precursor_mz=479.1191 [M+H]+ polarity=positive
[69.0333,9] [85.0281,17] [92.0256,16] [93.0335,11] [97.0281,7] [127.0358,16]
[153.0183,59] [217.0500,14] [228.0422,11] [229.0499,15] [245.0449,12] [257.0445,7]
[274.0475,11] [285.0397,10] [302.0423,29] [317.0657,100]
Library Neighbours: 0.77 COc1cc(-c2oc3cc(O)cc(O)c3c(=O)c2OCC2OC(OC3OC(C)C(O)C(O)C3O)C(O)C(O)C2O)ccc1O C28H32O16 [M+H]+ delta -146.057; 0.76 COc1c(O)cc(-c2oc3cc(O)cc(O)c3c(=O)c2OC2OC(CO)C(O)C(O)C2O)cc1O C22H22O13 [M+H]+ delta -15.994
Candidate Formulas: C16H28Cl2N2O10 (-0.6 ppm), C22H22O12 (+1.5 ppm), C15H25ClF6N2O4S (-2.0 ppm), C32H18N2OS (-4.5 ppm); 216 CHNOPSFCl formulas within 5 ppm
Formula: C22H22O12
Precursor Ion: C22H23O12+
Fragments: 317.0657 C16H13O7+; 302.0423 C15H10O7+; 153.0183 C7H5O4+
Neutral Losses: C6H10O5 (an anhydrohexose) to 317.0657
Class: Flavonoid glycosides
Smiles: COc1cc(-c2oc3cc(O)cc(O)c3c(=O)c2OC2OC(CO)C(O)C(O)C2O)ccc1O
Name: isorhamnetin-3-O-glucoside
Reported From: Ginkgo biloba, Brassica rapa, Anthyllis onobrychoides, Warburgia stuhlmannii, among others
Instrument: Orbitrap ID-X, MSn scans merged into one pseudo-MS2
Collision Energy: NCE 15/20/40/60 merged
